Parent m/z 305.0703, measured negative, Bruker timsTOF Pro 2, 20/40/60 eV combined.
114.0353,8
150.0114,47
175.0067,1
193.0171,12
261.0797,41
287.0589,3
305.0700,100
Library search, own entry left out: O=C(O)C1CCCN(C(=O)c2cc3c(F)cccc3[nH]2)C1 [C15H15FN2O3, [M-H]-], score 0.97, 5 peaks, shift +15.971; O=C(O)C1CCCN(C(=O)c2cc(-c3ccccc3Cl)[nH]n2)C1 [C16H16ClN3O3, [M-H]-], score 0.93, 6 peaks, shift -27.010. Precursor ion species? [M-H]-. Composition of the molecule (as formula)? C15H15ClN2O3. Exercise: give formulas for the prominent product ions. 287.0589 C15H12ClN2O2-, 261.0797 C14H14ClN2O-, 193.0171 C9H6ClN2O-, 150.0114 C8H5ClN-, 114.0353 C8H4N-. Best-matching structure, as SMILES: c1cc2[nH]c(C(=O)N3CCCC(C(=O)O)C3)cc2cc1Cl.
